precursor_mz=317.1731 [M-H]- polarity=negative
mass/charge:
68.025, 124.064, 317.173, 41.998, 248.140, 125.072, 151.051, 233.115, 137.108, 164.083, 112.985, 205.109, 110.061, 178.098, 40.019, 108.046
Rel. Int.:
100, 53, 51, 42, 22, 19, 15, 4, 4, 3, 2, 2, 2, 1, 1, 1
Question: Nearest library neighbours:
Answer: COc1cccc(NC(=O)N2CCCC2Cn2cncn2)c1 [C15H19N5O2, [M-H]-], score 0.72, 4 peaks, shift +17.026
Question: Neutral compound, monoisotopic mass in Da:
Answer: 318.1804
Question: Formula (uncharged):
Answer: C15H22N6O2
Question: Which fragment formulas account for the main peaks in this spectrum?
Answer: 248.140 C13H18N3O2-; 233.115 C10H13N6O-; 151.051 C7H7N2O2-; 137.108 C8H13N2-; 125.072 C6H9N2O-; 68.025 C2H2N3-; 41.998 CNO-
Question: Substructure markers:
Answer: 41.998 = cyanate
Question: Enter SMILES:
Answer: C1CC(Cn2ccnn2)CCN1C(=O)Nc1cc(C(C)C)on1
Question: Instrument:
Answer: Orbitrap ID-X
Question: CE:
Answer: 30% (normalized)
